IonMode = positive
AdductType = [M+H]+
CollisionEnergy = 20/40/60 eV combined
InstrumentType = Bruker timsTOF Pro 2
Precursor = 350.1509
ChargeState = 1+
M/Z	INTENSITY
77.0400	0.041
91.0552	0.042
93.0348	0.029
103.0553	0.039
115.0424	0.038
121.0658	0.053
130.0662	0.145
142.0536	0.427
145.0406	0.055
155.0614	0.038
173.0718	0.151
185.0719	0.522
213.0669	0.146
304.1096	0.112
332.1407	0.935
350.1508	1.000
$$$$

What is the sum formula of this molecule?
C20H19N3O3
Structure, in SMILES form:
CCOc1ccc(NC(=O)c2nn(-c3ccc(C)cc3)ccc2=O)cc1
Annotated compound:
N-(4-ethoxyphenyl)-1-(4-methylphenyl)-4-oxo-1,4-dihydropyridazine-3-carboxamide
